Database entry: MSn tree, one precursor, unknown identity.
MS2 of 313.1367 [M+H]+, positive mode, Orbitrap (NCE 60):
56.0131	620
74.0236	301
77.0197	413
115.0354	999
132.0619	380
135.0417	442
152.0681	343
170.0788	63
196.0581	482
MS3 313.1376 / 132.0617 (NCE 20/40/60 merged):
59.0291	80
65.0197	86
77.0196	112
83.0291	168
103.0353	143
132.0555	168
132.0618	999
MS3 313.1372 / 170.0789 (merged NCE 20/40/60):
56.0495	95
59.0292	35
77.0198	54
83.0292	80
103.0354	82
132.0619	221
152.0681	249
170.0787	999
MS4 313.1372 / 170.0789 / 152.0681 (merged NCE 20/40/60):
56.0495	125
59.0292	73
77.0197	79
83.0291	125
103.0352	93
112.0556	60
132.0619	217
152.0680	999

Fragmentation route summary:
C12H20F3N2O4+, minus C6H12FNO4 gives C6H8F2N+
C12H20F3N2O4+, minus C6H9NO3 gives C6H11F3NO+, minus H2O gives C6H9F3N+
- What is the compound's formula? C12H19F3N2O4
- Predicted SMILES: O=C(NCC1COCCO1)N1CCC(O)(C(F)(F)F)CC1
